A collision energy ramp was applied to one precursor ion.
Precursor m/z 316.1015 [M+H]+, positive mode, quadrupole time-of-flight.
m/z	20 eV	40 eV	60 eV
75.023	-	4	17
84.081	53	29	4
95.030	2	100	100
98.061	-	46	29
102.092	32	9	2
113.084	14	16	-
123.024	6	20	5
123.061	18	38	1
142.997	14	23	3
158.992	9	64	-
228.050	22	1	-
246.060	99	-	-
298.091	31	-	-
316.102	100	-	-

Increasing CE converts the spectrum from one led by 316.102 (C14H19FNO4S+) to one led by 95.030 (C6H4F+).
Best-fit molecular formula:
C14H18FNO4S
Inferred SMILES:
CC(C(=O)N(C)C1CC(O)C1)S(=O)(=O)c1ccc(F)cc1
